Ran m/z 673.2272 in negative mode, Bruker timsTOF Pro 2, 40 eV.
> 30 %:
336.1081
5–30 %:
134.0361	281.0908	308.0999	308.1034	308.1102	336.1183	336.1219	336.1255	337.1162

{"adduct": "[2M-H]-", "formula": "C17H15N5O3", "precursor_ion": "C34H29N10O6-", "smiles": "O=C(CCc1ccc2c(c1)OCO2)Nc1cccc(-n2cnnn2)c1"}
